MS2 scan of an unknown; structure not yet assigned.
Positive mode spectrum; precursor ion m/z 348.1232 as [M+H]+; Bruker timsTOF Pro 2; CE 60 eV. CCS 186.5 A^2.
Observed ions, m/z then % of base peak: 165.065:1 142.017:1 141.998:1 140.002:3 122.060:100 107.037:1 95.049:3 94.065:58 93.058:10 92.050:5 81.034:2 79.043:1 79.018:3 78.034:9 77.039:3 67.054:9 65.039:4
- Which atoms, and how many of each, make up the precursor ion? C16H19ClN5O2+
- For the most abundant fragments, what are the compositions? 122.060 C7H8NO+; 94.065 C6H8N+; 93.058 C6H7N+; 92.050 C6H6N+; 78.034 C5H4N+
- Formula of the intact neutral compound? C16H18ClN5O2
- Write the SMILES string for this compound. COc1ccc(CNC(=O)c2nc(N3CCCC3)ncc2Cl)cn1
